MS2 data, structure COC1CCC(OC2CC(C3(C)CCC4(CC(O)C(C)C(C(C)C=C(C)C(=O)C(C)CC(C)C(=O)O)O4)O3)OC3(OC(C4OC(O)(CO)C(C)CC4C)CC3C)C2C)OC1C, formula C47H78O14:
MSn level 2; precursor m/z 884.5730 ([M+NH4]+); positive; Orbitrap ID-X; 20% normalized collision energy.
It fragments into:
**abundant, >30%** 253.1798 [C15H25O3+]
**less abundant, 5-30%** 433.2585 [C25H37O6+] / 235.1690 [C15H23O2+] / 129.0906 [C7H13O2+] / 125.0956 [C8H13O+]
**low abundance, <5%** 415.2482 / 143.1061 [C8H15O2+] / 69.0694 [C5H9+]
